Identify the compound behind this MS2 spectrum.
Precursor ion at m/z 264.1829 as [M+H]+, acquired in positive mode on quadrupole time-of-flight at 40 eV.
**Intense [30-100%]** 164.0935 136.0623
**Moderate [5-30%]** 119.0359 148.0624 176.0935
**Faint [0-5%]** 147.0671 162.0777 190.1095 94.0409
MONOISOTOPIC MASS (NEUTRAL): 263.1746
What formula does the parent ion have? C13H22N5O+
For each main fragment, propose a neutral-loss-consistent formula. 164.0935 C7H10N5+; 136.0623 C5H6N5+; 119.0359 C5H3N4+
Which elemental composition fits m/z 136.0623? C5H6N5+
Loss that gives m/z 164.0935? C6H12O
Identify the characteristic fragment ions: 136.0623 = protonated adenine
Formula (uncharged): C13H21N5O
What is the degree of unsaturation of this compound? 6
Which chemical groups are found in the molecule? alcohol, aniline nitrogen, imidazole, pyrimidine
Proposed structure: CCn1cnc2c(NC(CO)C(C)(C)C)ncnc21
What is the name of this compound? (2S)-2-[(9-ethyl-9H-purin-6-yl)amino]-3,3-dimethylbutan-1-ol
